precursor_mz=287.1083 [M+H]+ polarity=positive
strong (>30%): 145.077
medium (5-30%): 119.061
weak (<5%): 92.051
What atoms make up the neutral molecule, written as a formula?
C13H14N6S
The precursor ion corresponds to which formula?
C13H15N6S+
Degrees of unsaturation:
10
Any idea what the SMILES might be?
Cc1cccn2cc(CSc3nc(N)cc(N)n3)nc12
Instrument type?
Bruker timsTOF Pro 2
CE:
40 eV
